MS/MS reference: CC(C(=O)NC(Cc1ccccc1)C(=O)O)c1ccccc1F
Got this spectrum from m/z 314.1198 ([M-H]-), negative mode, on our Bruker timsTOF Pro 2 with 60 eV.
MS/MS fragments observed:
high (30-100%)	103.055 / 131.038 / 144.046
mid (5-30%)	72.007 / 91.054 / 130.066 / 146.061 / 147.046
CCS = 243.4
